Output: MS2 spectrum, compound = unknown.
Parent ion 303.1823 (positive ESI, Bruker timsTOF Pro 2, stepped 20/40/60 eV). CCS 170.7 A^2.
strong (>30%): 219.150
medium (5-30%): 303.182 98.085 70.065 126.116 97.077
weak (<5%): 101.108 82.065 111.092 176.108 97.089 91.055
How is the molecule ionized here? [M+H]+. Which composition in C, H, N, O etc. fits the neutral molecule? C16H22N4O2. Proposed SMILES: Cc1nnc(CN2CCN(CCOc3ccccc3)CC2)o1. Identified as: 1-[(5-methyl-1,3,4-oxadiazol-2-yl)methyl]-4-(2-phenoxyethyl)piperazine.
